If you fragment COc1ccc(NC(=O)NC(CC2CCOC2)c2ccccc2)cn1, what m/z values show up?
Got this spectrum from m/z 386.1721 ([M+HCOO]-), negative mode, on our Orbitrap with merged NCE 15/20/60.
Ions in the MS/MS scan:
44.9978 : 16; 108.0324 : 100; 123.0560 : 58; 216.1026 : 9; 340.1663 : 91
